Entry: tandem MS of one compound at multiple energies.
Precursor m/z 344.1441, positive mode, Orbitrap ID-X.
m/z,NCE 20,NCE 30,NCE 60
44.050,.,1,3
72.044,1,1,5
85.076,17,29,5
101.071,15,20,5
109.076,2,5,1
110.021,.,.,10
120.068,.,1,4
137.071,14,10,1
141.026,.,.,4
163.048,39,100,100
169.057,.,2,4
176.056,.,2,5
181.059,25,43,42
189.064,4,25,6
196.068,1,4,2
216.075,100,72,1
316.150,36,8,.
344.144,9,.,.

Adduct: [M+H]+. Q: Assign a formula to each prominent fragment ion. 316.150 C12H17F3N7+, 163.048 C6H6F3N2+, 101.071 C4H9N2O+, 85.076 C4H9N2+. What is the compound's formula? C13H16F3N7O. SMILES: Cn1nc(Cn2cc(CN3CCNC(=O)C3)nn2)cc1C(F)(F)F.
